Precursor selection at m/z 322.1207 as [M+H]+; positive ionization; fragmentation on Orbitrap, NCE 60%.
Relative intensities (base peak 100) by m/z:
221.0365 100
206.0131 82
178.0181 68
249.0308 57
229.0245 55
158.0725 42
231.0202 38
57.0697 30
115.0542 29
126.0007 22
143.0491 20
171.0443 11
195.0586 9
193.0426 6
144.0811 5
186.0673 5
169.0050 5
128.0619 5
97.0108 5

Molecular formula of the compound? C17H20ClNO3. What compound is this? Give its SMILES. COc1ccc(-c2ccc(CNCC3CCCO3)o2)cc1Cl.
